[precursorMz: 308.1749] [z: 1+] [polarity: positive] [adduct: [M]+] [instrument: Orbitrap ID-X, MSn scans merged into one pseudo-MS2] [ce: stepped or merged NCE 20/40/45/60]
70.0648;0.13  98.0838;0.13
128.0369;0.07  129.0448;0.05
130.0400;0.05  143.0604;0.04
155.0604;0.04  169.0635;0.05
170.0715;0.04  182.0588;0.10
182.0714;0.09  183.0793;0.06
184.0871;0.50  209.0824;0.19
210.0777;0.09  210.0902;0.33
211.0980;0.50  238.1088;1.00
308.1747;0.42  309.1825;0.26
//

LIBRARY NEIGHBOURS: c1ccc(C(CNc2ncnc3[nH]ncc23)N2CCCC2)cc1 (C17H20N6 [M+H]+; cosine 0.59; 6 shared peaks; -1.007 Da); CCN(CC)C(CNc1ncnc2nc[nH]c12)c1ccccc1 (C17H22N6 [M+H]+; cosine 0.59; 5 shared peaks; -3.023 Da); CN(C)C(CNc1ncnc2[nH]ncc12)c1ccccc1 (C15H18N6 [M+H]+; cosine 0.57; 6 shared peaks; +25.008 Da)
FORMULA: C17H20N6
SMILES: N12CCN(c3ccccc31)c1nnc(N3CCN(C)CC3)cc12
